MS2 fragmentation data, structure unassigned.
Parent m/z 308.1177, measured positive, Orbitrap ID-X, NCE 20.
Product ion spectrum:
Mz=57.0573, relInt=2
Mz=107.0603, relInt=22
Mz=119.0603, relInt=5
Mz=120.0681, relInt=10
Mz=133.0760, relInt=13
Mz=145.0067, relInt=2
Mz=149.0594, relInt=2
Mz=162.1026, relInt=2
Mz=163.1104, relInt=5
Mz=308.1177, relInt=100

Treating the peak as [M+H]+ leaves a neutral of 308.1177 - 1.0073 = 307.1104 Da.
Formula: C13H17N5O2S, +0.4 ppm, RDBE 8 (one of 22 candidates at 5 ppm).
Sub-formulas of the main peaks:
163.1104 C9H13N3+, loss of C4H5N2O2S
133.0760 C8H9N2+, loss of C5H9N3O2S
120.0681 C7H8N2+, loss of C6H10N3O2S
119.0603 C7H7N2+, loss of C6H11N3O2S
107.0603 C6H7N2+, loss of C7H11N3O2S
Substructures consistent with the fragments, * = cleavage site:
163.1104 *N(C)C1CN(c2ccccn2)C1
133.0760 *C1CN(c2ccccn2)C1
120.0681 *CN(C*)c1ccccn1
119.0603 *CN(C*)c1ccccn1
The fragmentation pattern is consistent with CN(C1CN(c2ccccn2)C1)S(=O)(=O)c1cnn(C)c1, formula C13H17N5O2S.
